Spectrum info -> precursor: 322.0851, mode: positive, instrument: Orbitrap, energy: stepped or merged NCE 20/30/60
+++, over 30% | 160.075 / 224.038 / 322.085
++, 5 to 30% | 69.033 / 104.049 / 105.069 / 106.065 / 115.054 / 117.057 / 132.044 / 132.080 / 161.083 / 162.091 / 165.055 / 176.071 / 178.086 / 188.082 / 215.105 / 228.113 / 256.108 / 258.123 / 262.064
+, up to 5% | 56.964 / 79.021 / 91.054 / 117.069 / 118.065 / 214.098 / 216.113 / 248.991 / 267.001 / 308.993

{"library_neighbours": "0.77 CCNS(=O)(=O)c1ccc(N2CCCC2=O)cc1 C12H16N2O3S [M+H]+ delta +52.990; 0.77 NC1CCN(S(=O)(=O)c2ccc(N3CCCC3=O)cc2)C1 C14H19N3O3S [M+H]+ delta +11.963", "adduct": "[M+H]+", "candidate_formulas": "C17H11F4NO (+0.5 ppm), C14H15N3O4S (-1.6 ppm), C10H18ClF2NO6 (-3.9 ppm); 35 CHNOPSFCl formulas within 5 ppm", "formula": "C14H15N3O4S", "precursor_ion": "C14H16N3O4S+", "fragments": "262.064 C12H12N3O2S+; 224.038 C10H10NO3S+; 162.091 C10H12NO+; 161.083 C10H11NO+; 160.075 C10H10NO+; 132.044 C8H6NO+; 106.065 C7H8N+; 69.033 C4H5O+", "groups": "lactam, sulfonamide, benzene ring", "smiles": "Cc1cc(NS(=O)(=O)c2ccc(N3CCCC3=O)cc2)no1"}
